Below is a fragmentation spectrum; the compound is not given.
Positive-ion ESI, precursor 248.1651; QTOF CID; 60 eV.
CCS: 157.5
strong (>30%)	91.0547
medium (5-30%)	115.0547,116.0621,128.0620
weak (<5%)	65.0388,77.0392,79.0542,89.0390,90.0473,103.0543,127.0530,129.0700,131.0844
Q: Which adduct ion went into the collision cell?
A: [M+H]+
Q: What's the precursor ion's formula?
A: C15H22NO2+
Q: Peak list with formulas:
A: 129.0700 C10H9+; 128.0620 C10H8+; 116.0621 C9H8+; 115.0547 C9H7+; 91.0547 C7H7+; 77.0392 C6H5+; 65.0388 C5H5+
Q: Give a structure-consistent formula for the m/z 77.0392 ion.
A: C6H5+
Q: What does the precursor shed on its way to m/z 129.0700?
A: C5H13NO2
Q: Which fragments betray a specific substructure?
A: 91.0547 = benzyl/tropylium, 77.0392 = phenyl
Q: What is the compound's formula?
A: C15H21NO2
Q: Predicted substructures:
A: amide; alcohol; benzene ring
Q: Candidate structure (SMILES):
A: CCC(CO)NC(=O)C(c1ccccc1)C1CC1
